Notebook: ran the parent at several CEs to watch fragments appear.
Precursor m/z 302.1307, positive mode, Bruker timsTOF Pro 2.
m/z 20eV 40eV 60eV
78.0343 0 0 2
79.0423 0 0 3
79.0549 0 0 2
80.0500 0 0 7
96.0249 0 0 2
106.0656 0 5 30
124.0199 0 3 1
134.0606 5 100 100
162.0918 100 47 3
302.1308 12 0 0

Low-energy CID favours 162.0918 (C10H12NO+), whereas high-energy CID favours 134.0606 (C8H8NO+).
- Ion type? [M+H]+
- Determine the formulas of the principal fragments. 162.0918 C10H12NO+; 134.0606 C8H8NO+; 106.0656 C7H8N+
- Formula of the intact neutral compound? C16H16FN3O2
- Molecular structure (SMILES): O=C(NC1CCCOC1c1ccncc1)c1ccncc1F
